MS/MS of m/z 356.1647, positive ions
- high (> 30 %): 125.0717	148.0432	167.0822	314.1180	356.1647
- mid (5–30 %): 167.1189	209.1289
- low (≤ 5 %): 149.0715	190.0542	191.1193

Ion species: [M+H]+
Composition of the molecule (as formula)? C16H25N3O4S
Assign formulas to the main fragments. 314.1180 C13H20N3O4S+; 209.1289 C11H17N2O2+; 167.1189 C9H15N2O+; 167.0822 C8H11N2O2+; 148.0432 C5H10NO2S+; 125.0717 C6H9N2O+
Present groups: amide; sulfone; tertiary amine; pyridine
Deduced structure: Cc1cnc(OC(C)C)c(NC(=O)CC2CS(=O)(=O)CCN2C)c1
Instrument: Bruker timsTOF Pro 2
Energy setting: 20 eV
Collision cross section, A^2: 194.2
